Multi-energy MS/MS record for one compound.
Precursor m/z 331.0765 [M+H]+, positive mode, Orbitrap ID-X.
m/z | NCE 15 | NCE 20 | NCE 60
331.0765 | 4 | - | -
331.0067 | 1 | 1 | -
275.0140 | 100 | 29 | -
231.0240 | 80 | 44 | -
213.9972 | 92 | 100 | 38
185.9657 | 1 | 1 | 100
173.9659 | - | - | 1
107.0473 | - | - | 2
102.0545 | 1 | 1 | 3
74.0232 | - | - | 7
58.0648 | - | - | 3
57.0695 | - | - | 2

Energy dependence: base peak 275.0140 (C8H12BrN4O2+) at low CE -> 185.9657 (C5H5BrN3+) at high CE.
fragments	275.0140 C8H12BrN4O2+, 231.0240 C7H12BrN4+, 213.9972 C7H9BrN3+, 185.9657 C5H5BrN3+
formula	C12H19BrN4O2
smiles	CC(C)(C)OC(=O)NCCCNc1ncc(Br)cn1
name	tert-Butyl (3-((5-bromopyrimidin-2-yl)amino)propyl)carbamate
